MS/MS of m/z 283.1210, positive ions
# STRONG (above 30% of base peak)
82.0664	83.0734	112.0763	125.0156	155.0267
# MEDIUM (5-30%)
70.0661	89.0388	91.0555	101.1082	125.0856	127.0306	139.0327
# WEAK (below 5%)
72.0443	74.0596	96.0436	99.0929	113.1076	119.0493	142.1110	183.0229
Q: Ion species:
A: [M+H]+
Q: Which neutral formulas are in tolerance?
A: C14H19ClN2O2 (+0.8 ppm), C12H15FN4O3 (+3.2 ppm), C8H14N10S (+4.8 ppm), C13H24Cl2O2 (-5.7 ppm), C7H16ClFN8O (+6.2 ppm); 26 CHNOPSFCl formulas within 10 ppm
Q: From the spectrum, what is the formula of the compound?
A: C14H19ClN2O2
Q: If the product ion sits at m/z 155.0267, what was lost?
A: C6H12N2O
Q: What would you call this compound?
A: 1-[3-(aminomethyl)pyrrolidin-1-yl]-2-(4-chloro-3-methylphenoxy)ethan-1-one
Q: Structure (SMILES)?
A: Cc1cc(OCC(=O)N2CCC(CN)C2)ccc1Cl
Q: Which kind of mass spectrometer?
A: Bruker timsTOF Pro 2
Q: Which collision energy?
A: 40 eV
Q: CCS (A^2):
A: 236.0
